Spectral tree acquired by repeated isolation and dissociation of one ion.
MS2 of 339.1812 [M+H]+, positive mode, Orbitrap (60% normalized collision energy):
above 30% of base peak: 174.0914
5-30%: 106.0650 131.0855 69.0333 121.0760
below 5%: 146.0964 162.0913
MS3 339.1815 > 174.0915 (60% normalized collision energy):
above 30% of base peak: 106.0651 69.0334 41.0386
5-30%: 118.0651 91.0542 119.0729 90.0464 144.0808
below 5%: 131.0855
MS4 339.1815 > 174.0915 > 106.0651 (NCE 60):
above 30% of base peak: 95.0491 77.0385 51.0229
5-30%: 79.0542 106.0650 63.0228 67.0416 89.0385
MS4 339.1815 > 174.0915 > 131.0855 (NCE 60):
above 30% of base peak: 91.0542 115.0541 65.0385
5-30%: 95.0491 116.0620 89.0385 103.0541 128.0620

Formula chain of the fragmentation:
C19H23N4O2+ -(C8H11N3O)-> C11H12NO+ -(C4H4O)-> C7H8N+
C19H23N4O2+ -(C8H11N3O)-> C11H12NO+ -(CHNO)-> C10H11+
{"formula": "C19H22N4O2", "smiles": "O=C(NCc1ccc(N2CCCC2=O)cc1)C1CCn2cncc2C1", "name": "N-{[4-(2-oxopyrrolidin-1-yl)phenyl]methyl}-5H,6H,7H,8H-imidazo[1,5-a]pyridine-7-carboxamide"}
